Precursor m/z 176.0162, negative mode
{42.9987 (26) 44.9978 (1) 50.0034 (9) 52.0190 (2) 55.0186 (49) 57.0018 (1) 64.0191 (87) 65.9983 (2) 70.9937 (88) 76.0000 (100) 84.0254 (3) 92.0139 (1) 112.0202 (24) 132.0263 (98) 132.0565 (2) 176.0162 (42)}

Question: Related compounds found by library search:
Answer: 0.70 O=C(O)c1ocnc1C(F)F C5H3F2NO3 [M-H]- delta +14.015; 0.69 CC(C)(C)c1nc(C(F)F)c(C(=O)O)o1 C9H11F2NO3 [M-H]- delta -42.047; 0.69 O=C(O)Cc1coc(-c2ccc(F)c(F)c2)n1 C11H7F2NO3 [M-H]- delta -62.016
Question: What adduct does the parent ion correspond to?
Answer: [M-H]-
Question: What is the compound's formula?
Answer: C6H5F2NO3
Question: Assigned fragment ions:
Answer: 132.0263 C5H4F2NO-; 112.0202 C5H3FNO-; 64.0191 C4H2N-; 50.0034 C3N-
Question: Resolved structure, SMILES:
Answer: O=C(O)Cc1coc(C(F)F)n1
Question: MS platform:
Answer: Orbitrap ID-X, MSn scans merged into one pseudo-MS2
Question: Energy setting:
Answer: merged NCE 15/20/40/60
